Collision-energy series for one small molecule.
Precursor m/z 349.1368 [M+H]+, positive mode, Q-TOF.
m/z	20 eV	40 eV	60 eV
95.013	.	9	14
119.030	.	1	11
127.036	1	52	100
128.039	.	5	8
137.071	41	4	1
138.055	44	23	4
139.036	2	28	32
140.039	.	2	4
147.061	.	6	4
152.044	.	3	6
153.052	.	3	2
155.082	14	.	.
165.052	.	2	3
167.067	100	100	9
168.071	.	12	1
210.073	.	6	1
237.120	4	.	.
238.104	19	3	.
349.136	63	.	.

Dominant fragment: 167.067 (C10H9F2+) at low energy, 127.036 (C7H5F2+) at high energy.
Formula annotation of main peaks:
238.104 C13H14F2NO+; 167.067 C10H9F2+; 155.082 C7H11N2O2+; 139.036 C8H5F2+; 138.055 C7H8NO2+; 137.071 C7H9N2O+; 127.036 C7H5F2+; 119.030 C8H4F+
Anyone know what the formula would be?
C18H18F2N2O3
Translate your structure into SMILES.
O=C(NCCNC(=O)C1(c2ccc(F)cc2F)CCC1)c1ccco1
